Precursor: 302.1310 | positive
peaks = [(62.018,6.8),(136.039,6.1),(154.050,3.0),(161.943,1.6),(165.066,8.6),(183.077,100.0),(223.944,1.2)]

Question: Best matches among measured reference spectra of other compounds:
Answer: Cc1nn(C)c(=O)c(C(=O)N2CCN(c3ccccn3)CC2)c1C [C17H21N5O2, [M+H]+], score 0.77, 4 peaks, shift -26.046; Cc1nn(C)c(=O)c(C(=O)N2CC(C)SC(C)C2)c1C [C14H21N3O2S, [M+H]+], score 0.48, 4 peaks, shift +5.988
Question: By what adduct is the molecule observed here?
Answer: [M+H]+
Question: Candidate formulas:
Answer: C14H21FNO3P (-1.9 ppm), C15H21ClFNO2 (-2.5 ppm), C16H16FN3O2 (+3.5 ppm), C8H21ClFN7S (-4.8 ppm); 17 CHNOPSFCl formulas within 5 ppm
Question: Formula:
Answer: C16H16FN3O2
Question: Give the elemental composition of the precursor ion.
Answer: C16H17FN3O2+
Question: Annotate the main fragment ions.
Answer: 165.066 C8H9N2O2+, 136.039 C7H6NO2+
Question: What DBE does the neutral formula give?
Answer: 10
Question: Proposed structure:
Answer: Cc1nn(C)c(=O)c(C(=O)N2CCc3cccc(F)c32)c1C
Question: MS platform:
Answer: Orbitrap ID-X
Question: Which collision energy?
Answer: 30% (normalized)
